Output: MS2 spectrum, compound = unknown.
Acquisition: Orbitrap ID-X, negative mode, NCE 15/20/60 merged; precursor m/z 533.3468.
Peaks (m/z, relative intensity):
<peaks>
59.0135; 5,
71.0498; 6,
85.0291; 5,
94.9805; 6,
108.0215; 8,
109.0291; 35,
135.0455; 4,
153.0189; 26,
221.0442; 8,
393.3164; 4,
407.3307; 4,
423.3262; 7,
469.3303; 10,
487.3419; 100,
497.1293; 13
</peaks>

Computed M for [M+HCOO]-: 533.3468 - 44.9982 = 488.3486
We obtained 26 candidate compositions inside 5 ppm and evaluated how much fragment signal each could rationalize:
C23H45FN6O4 -0.1 ppm, 92%
C24H49N4O4P -1.1 ppm, 95%
C28H50F2O2S -2.8 ppm, 87%
C30H48O5 -3.2 ppm, 92%
C23H48N6O3S -4.6 ppm, 91%
Result: C30H48O5 (-3.2 ppm, RDBE 7). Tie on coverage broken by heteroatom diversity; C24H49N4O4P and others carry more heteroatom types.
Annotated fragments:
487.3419 C30H47O5-, loss of formic acid from the adduct (CH2O2)
469.3303 C30H45O4-, loss of CH4O3
423.3262 C29H43O2-, loss of C2H6O5
109.0291 C6H5O2-, loss of C25H44O5
108.0215 C6H4O2-, loss of C25H45O5
NP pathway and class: Terpenoids > Triterpenoids > Ursane and Taraxastane triterpenoids
So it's CC1CCC2(C(=O)O)CCC3(C)C(=CCC4C5(C)CC(O)C(O)C(C)(C)C5CCC43C)C2C1(C)O, which fits C30H48O5.
